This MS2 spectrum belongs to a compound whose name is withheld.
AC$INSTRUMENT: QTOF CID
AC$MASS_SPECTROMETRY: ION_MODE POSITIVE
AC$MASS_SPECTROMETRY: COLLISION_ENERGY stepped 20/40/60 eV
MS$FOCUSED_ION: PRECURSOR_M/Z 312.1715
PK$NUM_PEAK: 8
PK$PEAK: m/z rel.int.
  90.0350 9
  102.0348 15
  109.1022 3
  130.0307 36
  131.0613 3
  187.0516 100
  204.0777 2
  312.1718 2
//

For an [M+H]+ ion, the uncharged species has mass 312.1715 - 1.0073 = 311.1642 Da.
Entry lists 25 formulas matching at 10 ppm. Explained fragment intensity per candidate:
C11H21N9S +0.5 ppm, 100%
C18H21N3O2 +2.7 ppm, 100%
C13H22ClN7 +5.5 ppm, 100%
C11H18FN9O +7.7 ppm, 100%
Coverage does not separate C18H21N3O2 from C11H21N9S; the formula is C18H21N3O2 (+2.7 ppm, RDBE 10).
Main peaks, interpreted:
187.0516 C10H7N2O2+, loss of C8H15N
131.0613 C8H7N2+, loss of C10H15NO2
130.0307 C8H4NO+, loss of C10H18N2O
109.1022 C8H13+, loss of C10H9N3O2
102.0348 C7H4N+, loss of C11H18N2O2
90.0350 C6H4N+, loss of C12H18N2O2
Likely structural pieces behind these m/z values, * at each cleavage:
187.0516 *C(=O)c1ccccc1-c1nc(C)no1
109.1022 *C1CC12CCCCC2
Top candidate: 2-(3-methyl-1,2,4-oxadiazol-5-yl)-N-{spiro[2.5]octan-1-yl}benzamide, C18H21N3O2, SMILES Cc1noc(-c2ccccc2C(=O)NC2CC23CCCCC3)n1
